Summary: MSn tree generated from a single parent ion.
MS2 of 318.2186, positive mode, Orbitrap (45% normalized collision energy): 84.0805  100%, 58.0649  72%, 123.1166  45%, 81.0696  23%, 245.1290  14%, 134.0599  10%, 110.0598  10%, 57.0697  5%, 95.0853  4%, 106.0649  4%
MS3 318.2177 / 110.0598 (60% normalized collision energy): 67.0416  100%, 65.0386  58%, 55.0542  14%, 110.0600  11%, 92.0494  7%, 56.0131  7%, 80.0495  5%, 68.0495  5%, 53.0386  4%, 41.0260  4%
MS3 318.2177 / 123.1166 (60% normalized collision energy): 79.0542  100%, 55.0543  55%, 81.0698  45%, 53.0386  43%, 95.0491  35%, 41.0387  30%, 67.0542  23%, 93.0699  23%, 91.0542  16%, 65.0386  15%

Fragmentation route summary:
C18H28N3O2+, minus C12H20N2O gives C6H8NO+
C18H28N3O2+, minus C9H13N3O2 gives C9H15+
PRECURSOR_TYPE: [M+H]+. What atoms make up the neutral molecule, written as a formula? C18H27N3O2. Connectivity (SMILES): Cc1ccc(NC(=O)C(=O)NC2CC(C)(C)NC(C)(C)C2)cc1.
